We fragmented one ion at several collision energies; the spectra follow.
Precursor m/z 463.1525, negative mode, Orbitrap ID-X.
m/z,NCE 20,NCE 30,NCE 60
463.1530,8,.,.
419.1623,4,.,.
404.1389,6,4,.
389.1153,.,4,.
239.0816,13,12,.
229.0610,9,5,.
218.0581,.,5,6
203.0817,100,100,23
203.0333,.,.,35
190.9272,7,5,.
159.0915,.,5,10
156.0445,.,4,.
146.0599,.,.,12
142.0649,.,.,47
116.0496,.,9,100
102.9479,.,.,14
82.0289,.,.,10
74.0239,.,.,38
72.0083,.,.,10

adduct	[M-H]-
fragments	203.0333 C11H7O4-, 159.0915 C10H11N2-, 142.0649 C10H8N-, 116.0496 C8H6N-, 82.0289 C4H4NO-, 74.0239 C2H4NO2-, 72.0083 C2H2NO2-
formula	C25H24N2O7
class	Organic acids and derivatives > Carboxylic acids and derivatives
smiles	COc1cc2oc(=O)c(CC(=O)NC(Cc3c[nH]c4ccccc34)C(=O)O)c(C)c2cc1OC
